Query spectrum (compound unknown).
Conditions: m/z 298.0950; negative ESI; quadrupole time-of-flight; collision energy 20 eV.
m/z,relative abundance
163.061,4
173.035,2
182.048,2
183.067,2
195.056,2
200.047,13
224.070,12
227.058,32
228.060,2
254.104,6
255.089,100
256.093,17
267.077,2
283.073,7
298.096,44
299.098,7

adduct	[M-H]-
precursor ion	C14H12N5O3-
fragments	283.073 C13H9N5O3-, 255.089 C13H11N4O2-, 254.104 C13H12N5O-
formula	C14H13N5O3
groups	phenol; methoxy; aniline nitrogen; benzene ring; pyrimidine
smiles	COCc1ncc(-c2noc(-c3cccc(O)c3)n2)c(N)n1
